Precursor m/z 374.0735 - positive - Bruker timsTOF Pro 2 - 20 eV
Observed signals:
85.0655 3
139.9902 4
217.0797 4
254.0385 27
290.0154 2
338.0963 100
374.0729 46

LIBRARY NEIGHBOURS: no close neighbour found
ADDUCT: [M+H]+
CANDIDATE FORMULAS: C12H12FN5O8 (-2.1 ppm), C18H16ClN3O2S (+2.8 ppm), C16H7F4N7 (-9.9 ppm); 148 CHNOPSFCl formulas within 10 ppm
FORMULA: C18H16ClN3O2S
FRAGMENTS: 338.0963 C18H16N3O2S+, 254.0385 C13H8N3OS+, 217.0797 C12H13N2S+
SMILES: O=C(c1ccncc1Cl)N(CC1CCCO1)c1nc2ccccc2s1
